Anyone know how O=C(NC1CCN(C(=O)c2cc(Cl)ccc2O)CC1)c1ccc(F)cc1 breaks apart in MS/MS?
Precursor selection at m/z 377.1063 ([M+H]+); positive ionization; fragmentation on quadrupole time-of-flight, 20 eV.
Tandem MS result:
ABUNDANT: 377.1068 [C19H19ClFN2O3+] / 223.1245 [C12H16FN2O+]
LESS ABUNDANT: 154.9899 [C7H4ClO2+] / 123.0242 [C7H4FO+]
LOW ABUNDANCE: 277.0066 / 238.0634 [C12H13ClNO2+] / 237.0790 [C12H14ClN2O+] / 84.0808 [C5H10N+]
